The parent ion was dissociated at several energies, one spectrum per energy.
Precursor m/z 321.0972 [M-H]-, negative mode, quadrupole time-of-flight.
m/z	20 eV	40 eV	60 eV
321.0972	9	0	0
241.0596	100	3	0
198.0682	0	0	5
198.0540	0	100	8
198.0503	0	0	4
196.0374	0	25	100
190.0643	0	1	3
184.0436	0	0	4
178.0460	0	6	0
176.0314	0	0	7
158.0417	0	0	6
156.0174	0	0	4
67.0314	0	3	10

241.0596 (C11H8F3N2O-) rules the low-energy spectrum, and 196.0374 (C10H5F3N-) rules the high-energy one.
Note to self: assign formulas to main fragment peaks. 241.0596 C11H8F3N2O-, 198.0540 C10H7F3N-, 196.0374 C10H5F3N-. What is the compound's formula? C15H13F3N4O. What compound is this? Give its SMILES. Cn1c(C(=O)NCc2ncc[nH]2)cc2cc(C(F)(F)F)ccc21. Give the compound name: N-[(1H-imidazol-2-yl)methyl]-1-methyl-5-(trifluoromethyl)-1H-indole-2-carboxamide.
